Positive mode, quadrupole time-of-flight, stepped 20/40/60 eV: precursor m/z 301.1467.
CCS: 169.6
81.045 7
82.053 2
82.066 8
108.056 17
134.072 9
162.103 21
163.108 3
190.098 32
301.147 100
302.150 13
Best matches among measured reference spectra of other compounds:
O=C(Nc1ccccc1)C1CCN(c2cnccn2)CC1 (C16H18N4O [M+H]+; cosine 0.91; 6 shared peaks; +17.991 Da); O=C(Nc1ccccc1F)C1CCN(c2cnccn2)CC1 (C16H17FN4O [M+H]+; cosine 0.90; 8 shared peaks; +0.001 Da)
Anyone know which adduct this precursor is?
[M+H]+
Molecular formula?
C16H17FN4O
For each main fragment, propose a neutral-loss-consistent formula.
190.098 C10H12N3O+, 162.103 C9H12N3+, 82.066 C5H8N+
Can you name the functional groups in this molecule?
amide; benzene ring; piperidine; aryl fluoride
Can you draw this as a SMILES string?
O=C(Nc1cccc(F)c1)C1CCN(c2cnccn2)CC1
